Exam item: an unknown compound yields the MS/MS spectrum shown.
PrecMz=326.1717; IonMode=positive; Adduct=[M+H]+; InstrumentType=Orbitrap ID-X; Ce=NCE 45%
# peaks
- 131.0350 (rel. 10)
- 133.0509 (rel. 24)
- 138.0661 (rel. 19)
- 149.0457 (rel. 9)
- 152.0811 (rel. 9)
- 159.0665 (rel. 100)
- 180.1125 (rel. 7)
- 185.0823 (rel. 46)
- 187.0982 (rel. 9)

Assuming [M+H]+, subtracting the adduct gives 326.1717 - 1.0073 = 325.1644 Da for the neutral.
5 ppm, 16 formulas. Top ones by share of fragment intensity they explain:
C8H20F5N7O -1.6 ppm, 27%
C16H19N7O -2.1 ppm, 100%
C13H28FN3OS2 -4.2 ppm, 24%
Fragment-based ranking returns C16H19N7O; error = -2.1 ppm, RDBE = 11.
Fragment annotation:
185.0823 C10H9N4+, loss of C6H11N3O
159.0665 C8H7N4+, loss of C8H13N3O
138.0661 C6H8N3O+, loss of C10H12N4
133.0509 C6H5N4+, loss of C10H15N3O
131.0350 C6H3N4+, loss of C10H17N3O
Fragmentation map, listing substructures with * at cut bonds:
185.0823 *C1CCN(c2nccc(C#N)n2)CC1
138.0661 *c1nn(C)c(=O)n1C1CC1
The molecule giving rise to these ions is Cn1nc(C2CCN(c3nccc(C#N)n3)CC2)n(C2CC2)c1=O (C16H19N7O).
